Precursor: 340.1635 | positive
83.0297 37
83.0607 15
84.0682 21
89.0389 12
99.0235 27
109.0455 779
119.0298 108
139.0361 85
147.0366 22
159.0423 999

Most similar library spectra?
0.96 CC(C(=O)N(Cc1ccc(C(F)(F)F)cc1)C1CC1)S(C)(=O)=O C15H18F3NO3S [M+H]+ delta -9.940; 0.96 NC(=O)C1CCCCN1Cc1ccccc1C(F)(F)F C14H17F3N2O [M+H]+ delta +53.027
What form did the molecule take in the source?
[M+H]+
Which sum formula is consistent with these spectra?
C17H20F3N3O
What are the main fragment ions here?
159.0423 C8H6F3+
2D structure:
CC(C)(C#N)C(=O)N1CCN(Cc2ccc(C(F)(F)F)cc2)CC1
Which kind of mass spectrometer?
Bruker timsTOF Pro 2
Energy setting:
60 eV
Collision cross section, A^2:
183.5
